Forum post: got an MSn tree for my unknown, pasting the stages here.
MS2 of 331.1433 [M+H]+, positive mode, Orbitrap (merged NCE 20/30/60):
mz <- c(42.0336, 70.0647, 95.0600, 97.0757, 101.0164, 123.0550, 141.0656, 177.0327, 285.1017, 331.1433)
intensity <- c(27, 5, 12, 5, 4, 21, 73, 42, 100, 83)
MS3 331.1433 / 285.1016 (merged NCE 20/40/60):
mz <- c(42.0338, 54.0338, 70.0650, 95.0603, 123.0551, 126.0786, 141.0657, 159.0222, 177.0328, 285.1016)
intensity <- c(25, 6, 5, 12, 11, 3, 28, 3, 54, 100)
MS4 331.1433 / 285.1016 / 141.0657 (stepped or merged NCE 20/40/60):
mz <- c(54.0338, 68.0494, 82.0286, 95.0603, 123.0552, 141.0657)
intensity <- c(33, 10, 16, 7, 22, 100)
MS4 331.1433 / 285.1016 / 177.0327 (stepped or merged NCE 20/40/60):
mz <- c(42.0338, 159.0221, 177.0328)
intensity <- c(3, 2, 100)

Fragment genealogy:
C13H23N4O4S+, minus C2H6O gives C11H17N4O3S+, minus C5H8N2OS gives C6H9N2O2+
C13H23N4O4S+, minus C2H6O gives C11H17N4O3S+, minus C6H8N2 gives C5H9N2O3S+
1. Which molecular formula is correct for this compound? C13H22N4O4S
2. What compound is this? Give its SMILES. C(=O)(OCC)N1CCCN(S(=O)(=O)c2cn(C)c(C)n2)CC1
